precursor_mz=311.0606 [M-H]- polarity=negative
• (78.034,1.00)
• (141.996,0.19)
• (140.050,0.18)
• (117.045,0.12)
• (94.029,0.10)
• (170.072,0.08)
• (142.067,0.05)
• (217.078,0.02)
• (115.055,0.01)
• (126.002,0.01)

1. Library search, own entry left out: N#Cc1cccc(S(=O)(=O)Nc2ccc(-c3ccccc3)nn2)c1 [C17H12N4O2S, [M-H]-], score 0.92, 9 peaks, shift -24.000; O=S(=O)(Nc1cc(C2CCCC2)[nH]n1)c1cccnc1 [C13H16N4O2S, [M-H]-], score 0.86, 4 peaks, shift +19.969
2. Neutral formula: C15H12N4O2S
3. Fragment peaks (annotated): 170.072 C10H8N3-; 141.996 C5H4NO2S-; 78.034 C5H4N-
4. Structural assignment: O=S(=O)(Nc1ccc(-c2ccccc2)nn1)c1cccnc1
5. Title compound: N-(6-phenylpyridazin-3-yl)pyridine-3-sulfonamide
6. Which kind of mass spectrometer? Bruker timsTOF Pro 2
7. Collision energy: 60 eV
8. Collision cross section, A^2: 184.1
